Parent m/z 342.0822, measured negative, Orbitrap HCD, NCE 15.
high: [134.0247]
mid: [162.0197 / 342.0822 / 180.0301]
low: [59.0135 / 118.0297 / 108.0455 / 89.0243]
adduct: [M-H]-
formula: C14H17NO9
rdbe: 7
name: DIBOA beta-D-glucoside
smiles: O=C1C(OC2OC(CO)C(O)C(O)C2O)Oc2ccccc2N1O
